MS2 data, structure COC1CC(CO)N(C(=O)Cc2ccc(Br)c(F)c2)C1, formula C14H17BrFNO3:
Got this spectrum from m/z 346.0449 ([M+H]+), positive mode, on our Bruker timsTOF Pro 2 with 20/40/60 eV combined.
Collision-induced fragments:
# ABUNDANT (>30%)
100.077 [C5H10NO+] / 132.103 [C6H14NO2+] / 186.956 [C7H5BrF+] / 346.046 [C14H18BrFNO3+]
# LESS ABUNDANT (5-30%)
82.066 [C5H8N+] / 108.038 [C7H5F+] / 114.092 [C6H12NO+] / 314.020 [C13H14BrFNO2+] / 328.035 [C14H16BrFNO2+]
# LOW ABUNDANCE (<5%)
80.051 / 107.030 [C7H4F+]
CCS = 169.4
